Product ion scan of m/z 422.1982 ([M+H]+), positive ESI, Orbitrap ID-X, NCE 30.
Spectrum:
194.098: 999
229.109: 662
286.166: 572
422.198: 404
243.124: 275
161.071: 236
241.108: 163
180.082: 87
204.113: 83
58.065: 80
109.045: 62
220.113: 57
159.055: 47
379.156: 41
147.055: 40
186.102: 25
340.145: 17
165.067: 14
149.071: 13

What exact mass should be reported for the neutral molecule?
421.1914
Calculated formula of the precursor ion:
C23H25FN5O2+
Fragmentation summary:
286.166 C15H20N5O+; 229.109 C12H13N4O+; 194.098 C11H13FNO+
Suggest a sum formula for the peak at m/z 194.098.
C11H13FNO+
Neutral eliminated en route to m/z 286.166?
C8H5FO
Are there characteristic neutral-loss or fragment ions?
109.045 = fluorobenzyl
Provide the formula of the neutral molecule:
C23H24FN5O2
Equivalents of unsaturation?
14
Predicted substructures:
amide; aniline nitrogen; benzene ring; pyridine; aryl fluoride
Structure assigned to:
1-{4-[3-(3-CYCLOPROPYL-1,2,4-OXADIAZOL-5-YL)PYRIDIN-2-YL]-1,4-DIAZEPAN-1-YL}-2-(4-FLUOROPHENYL)ETHAN-1-ONE
Putative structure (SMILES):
O=C(Cc1ccc(F)cc1)N1CCCN(c2ncccc2-c2nc(C3CC3)no2)CC1
